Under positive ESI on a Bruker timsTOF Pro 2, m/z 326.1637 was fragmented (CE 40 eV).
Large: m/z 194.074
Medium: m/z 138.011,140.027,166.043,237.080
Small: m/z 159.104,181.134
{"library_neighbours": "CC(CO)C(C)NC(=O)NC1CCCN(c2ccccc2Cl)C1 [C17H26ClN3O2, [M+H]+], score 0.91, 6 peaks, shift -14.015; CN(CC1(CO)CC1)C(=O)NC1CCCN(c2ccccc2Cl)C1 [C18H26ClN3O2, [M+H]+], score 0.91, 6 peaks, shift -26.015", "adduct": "[M+H]+", "candidate_formulas": "C16H24ClN3O2 (+2.2 ppm), C11H24FN5O3S (-6.0 ppm), C11H21F6N3O (-7.6 ppm), C13H28ClN3O2S (-8.2 ppm), C13H24FNO7 (+8.4 ppm); 31 CHNOPSFCl formulas within 10 ppm", "formula": "C16H24ClN3O2", "fragments": "237.080 C12H14ClN2O+, 194.074 C11H13ClN+, 166.043 C9H9ClN+, 140.027 C7H7ClN+, 138.011 C7H5ClN+", "groups": "alcohol; aniline nitrogen; urea; benzene ring; piperidine; aryl chloride", "smiles": "C(NC(=O)NC1CCCN(c2ccccc2Cl)C1)C(C)(C)O"}
